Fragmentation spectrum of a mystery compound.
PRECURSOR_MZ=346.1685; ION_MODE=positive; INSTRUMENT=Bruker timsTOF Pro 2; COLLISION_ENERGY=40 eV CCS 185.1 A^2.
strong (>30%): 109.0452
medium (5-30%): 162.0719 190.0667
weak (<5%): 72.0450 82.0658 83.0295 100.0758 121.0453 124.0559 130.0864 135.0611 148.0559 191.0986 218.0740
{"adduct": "[M+H]+", "neutral_mass": "345.1601", "fragments": "109.0452 C7H6F+; 100.0758 C5H10NO+", "diagnostic_ions": "109.0452 = fluorobenzyl", "formula": "C17H20FN5O2", "rdbe": "10", "smiles": "CCNC(=O)C1CN(C(=O)c2nnn(Cc3ccc(F)cc3)c2C)C1"}
